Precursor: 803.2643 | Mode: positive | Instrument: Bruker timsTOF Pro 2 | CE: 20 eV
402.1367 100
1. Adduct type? [2M+H]+
2. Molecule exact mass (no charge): 401.1288
3. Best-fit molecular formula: C22H16FN5O2
